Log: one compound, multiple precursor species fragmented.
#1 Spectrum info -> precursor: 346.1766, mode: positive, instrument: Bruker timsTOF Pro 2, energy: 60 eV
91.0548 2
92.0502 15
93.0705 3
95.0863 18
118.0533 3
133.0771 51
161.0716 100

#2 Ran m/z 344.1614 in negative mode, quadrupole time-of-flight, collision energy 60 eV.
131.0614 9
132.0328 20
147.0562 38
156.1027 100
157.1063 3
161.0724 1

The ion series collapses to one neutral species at 345.1693 from 346.1766 as [M+H]+, 345.1687 from 344.1614 as [M-H]-.
formula: C18H23N3O4
fragments: from the [M+H]+ precursor, 161.0716 C9H9N2O+, 133.0771 C8H9N2+, 95.0863 C7H11+, 92.0502 C6H6N+
smiles: C1CCCC(C)(NC(=O)Cn2c(=O)n(C)c3ccccc32)C1C(=O)O
